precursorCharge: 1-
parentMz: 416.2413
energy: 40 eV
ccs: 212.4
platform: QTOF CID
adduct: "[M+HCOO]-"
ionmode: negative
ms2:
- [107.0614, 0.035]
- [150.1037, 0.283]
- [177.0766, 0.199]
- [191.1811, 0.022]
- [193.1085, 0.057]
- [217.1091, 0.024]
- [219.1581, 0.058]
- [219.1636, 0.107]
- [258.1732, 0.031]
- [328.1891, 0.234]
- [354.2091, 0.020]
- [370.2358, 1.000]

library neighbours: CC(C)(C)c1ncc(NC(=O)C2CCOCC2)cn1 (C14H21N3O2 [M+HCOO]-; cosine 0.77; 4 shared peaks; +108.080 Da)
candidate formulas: C19H37N3S2 (+0.6 ppm), C19H29N7O (-0.7 ppm), C21H35F2NS (-7.4 ppm), C17H36F2NO3P (+8.1 ppm); 28 CHNOPSFCl formulas within 10 ppm
formula: C19H29N7O
precursor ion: C20H30N7O3-
fragments: 370.2358 C19H28N7O-, 328.1891 C16H22N7O-, 150.1037 C8H12N3-
smiles: Cc1cc(N2CCN(C(=O)c3cnn(C(C)C)c3N)CC2)nc(C(C)C)n1
